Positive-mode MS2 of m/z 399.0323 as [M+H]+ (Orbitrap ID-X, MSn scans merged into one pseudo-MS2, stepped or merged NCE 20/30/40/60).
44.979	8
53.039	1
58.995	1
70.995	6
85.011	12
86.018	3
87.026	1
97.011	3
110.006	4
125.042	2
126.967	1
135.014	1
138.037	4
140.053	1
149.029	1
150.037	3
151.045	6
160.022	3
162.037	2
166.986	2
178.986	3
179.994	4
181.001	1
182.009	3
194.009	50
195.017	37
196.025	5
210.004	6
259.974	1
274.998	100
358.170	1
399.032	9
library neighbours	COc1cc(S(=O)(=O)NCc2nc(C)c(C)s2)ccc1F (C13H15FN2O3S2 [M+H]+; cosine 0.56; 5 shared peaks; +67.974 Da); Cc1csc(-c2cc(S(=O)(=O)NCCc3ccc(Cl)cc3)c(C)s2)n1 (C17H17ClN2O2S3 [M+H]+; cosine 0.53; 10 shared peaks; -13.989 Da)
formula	C16H18N2O2S4
smiles	n1c(CC)csc1-c1ccc(S(=O)(=O)NC(CC)c2cccs2)s1
name	5-(4-ETHYL-1,3-THIAZOL-2-YL)-N-[1-(THIOPHEN-2-YL)PROPYL]THIOPHENE-2-SULFONAMIDE
